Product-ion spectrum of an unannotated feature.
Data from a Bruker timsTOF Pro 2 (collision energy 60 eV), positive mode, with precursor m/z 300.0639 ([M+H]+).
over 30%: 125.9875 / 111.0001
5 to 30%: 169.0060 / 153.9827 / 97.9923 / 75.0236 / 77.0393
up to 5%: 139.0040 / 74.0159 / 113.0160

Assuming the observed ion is [M+H]+, M is 300.0639 - 1.0073 = 299.0566 Da.
Taking C13H14ClNO5 from the 53 candidates at 10 ppm (+1.9 ppm error, RDBE 7).
Diagnostic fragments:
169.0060 C8H6ClO2+, loss of C5H9NO3
153.9827 C7H3ClO2+, loss of C6H12NO3
125.9875 C6H3ClO+, loss of C7H12NO4
111.0001 C6H4Cl+, loss of C7H11NO5
97.9923 C5H3Cl+, loss of C8H12NO5
Identified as COc1ccc(Cl)cc1C(=O)N1CCOC(C(=O)O)C1 (molecular formula C13H14ClNO5).
